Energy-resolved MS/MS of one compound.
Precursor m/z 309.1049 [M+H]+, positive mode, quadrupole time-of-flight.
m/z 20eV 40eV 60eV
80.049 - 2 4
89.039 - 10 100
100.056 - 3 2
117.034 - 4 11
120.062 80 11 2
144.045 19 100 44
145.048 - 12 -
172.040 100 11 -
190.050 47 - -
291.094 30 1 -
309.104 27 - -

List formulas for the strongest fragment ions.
291.094 C15H13F2N2O2+; 172.040 C10H6NO2+; 144.045 C9H6NO+; 120.062 C5H8F2N+
Determine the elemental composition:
C15H14F2N2O3
Compound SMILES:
O=C(c1cc2ccccc2c(=O)[nH]1)N1CC(F)(F)CC1CO
Assigned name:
3-[4,4-difluoro-2-(hydroxymethyl)pyrrolidine-1-carbonyl]-1,2-dihydroisoquinolin-1-one
